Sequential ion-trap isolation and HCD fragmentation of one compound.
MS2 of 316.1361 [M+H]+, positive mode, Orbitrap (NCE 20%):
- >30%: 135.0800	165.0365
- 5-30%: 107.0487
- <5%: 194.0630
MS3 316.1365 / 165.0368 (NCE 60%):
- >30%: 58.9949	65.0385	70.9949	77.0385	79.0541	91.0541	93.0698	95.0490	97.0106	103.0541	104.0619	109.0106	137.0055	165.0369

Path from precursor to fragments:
C18H22NO2S+, minus C9H13NO gives C9H9OS+
{"formula": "C18H21NO2S", "smiles": "CCOc1ccc(CNC(=O)c2cc3c(s2)CCCC3)cc1"}
